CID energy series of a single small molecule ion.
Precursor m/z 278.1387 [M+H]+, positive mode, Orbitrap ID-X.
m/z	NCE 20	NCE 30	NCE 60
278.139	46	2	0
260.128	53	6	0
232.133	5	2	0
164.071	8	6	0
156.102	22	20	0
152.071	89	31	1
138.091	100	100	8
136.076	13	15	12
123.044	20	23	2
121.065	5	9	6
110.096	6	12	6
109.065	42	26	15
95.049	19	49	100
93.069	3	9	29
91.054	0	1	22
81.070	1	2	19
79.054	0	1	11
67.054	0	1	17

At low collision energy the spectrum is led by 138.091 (C8H12NO+); at high energy, 95.049 (C6H7O+) takes over.
1. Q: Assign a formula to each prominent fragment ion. 260.128 C15H18NO3+; 156.102 C8H14NO2+; 152.071 C8H10NO2+; 138.091 C8H12NO+; 136.076 C8H10NO+; 123.044 C7H7O2+; 110.096 C7H12N+; 109.065 C7H9O+
2. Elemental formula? C15H19NO4
3. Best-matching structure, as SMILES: Cc1ccc(CC(=O)N2CCC3(CC2)CC3C(=O)O)o1
